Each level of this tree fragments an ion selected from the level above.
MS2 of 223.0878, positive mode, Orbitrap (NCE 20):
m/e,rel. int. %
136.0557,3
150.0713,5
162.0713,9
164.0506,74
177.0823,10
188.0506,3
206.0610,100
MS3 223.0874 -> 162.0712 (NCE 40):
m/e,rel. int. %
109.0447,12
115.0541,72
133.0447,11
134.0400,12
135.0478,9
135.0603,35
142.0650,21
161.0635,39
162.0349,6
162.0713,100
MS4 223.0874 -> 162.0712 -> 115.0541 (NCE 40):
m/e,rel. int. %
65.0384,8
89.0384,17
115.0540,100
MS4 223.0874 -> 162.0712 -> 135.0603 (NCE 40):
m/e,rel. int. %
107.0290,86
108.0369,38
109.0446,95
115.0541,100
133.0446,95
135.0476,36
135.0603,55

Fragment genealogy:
C11H12FN2O2+ -(CH3NO2)-> C10H9FN+ -(CH2FN)-> C9H7+
C11H12FN2O2+ -(CH3NO2)-> C10H9FN+ -(CHN)-> C9H8F+
Question: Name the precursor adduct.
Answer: [M+H]+
Question: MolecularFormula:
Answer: C11H11FN2O2
Question: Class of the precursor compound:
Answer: Indoles and derivatives
Question: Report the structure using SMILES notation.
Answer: NC(Cc1c[nH]c2cc(F)ccc12)C(=O)O
Question: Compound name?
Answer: 6-Fluoro-DL-tryptophan
